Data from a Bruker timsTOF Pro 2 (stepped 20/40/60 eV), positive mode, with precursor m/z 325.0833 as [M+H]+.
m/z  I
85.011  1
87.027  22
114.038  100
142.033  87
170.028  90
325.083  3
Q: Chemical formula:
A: C12H15F3N2O3S
Q: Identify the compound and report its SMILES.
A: FC(F)(F)C1(O)CCN(C(=O)Cn2c(C)c(C)sc2=O)C1
